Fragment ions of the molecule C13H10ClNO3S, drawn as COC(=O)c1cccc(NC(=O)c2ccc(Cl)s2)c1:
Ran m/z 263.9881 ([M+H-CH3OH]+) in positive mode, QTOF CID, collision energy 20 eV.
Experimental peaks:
144.9515 51
201.0252 33
203.0141 30
217.9830 15
234.9862 11
235.9933 17
263.9888 100
Collision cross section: 156.9
